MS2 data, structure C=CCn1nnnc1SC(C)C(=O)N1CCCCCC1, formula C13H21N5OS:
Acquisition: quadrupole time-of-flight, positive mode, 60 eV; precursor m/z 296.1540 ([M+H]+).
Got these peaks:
HIGH: m/z 76.022 [C2H6NS+]; 98.097 [C6H12N+]
MID: m/z 69.070 [C5H9+]; 70.065 [C4H8N+]; 79.054 [C6H7+]; 81.070 [C6H9+]; 83.086 [C6H11+]; 100.113 [C6H14N+]; 126.128 [C8H16N+]; 130.068 [C6H12NS+]
LOW: m/z 68.049 [C4H6N+]; 82.065 [C5H8N+]; 84.081 [C5H10N+]; 96.081 [C6H10N+]; 126.092 [C7H12NO+]
Ion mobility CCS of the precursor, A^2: 167.3
